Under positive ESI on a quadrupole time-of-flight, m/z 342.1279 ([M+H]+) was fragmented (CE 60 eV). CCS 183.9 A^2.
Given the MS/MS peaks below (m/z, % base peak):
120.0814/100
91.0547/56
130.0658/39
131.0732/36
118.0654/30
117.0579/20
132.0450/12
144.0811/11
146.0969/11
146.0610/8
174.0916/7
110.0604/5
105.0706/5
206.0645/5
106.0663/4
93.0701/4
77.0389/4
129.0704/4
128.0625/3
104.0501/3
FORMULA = C18H19N3O2S
SMILES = Cc1ccc(N2CCC(Sc3nc(=O)ccn3C3CC3)C2=O)cc1
NAME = 1-cyclopropyl-2-{[1-(4-methylphenyl)-2-oxopyrrolidin-3-yl]sulfanyl}-1,4-dihydropyrimidin-4-one
